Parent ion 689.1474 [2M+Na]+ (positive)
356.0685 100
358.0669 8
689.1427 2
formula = C15H15N3O4S
precursor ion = C30H30N6NaO8S2+
instrument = Bruker timsTOF Pro 2
collision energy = 20 eV
ccs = 242.6
